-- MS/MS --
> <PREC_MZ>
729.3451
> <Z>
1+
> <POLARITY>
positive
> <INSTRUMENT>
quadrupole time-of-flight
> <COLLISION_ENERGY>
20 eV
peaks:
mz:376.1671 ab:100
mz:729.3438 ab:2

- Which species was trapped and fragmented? [2M+Na]+
- Write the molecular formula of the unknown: C17H27N3O3S
